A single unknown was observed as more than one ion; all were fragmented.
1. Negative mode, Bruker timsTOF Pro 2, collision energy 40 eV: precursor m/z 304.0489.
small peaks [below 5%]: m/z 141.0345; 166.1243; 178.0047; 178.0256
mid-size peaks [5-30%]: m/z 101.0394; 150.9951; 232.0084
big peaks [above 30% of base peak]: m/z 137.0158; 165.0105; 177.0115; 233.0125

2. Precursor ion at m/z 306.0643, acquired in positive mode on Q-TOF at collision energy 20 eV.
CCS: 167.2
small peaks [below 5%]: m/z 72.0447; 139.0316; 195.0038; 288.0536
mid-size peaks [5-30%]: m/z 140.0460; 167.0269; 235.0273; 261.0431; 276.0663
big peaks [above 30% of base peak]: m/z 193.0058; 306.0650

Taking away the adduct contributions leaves 305.0562 from 304.0489 as [M-H]-, 305.0570 from 306.0643 as [M+H]+.
Question: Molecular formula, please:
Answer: C14H12ClN3O3
Question: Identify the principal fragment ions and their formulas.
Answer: from the [M-H]- precursor, 177.0115 C10H6ClO-, 165.0105 C9H6ClO-, 150.9951 C8H4ClO-, 137.0158 C8H6Cl-, 101.0394 C8H5-
Question: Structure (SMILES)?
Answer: n1onc(CC)c1NC(=O)c1oc2ccc(Cl)cc2c1C
